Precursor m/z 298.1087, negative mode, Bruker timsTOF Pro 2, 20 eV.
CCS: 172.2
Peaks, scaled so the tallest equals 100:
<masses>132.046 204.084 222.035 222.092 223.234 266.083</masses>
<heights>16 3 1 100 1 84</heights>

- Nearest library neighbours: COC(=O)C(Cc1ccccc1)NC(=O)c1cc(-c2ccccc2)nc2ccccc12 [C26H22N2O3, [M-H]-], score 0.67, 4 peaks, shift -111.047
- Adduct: [M-H]-
- Formula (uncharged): C17H17NO4
- Neutral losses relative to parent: CH4O (methanol) to 266.083
- Sum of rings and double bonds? 10
- Functional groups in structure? ester, amide, methoxy, benzene ring, furan
- What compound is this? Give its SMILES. COC(=O)Cc1ccccc1NC(=O)c1ccoc1C1CC1
- What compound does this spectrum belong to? methyl 2-[2-(2-cyclopropylfuran-3-amido)phenyl]acetate
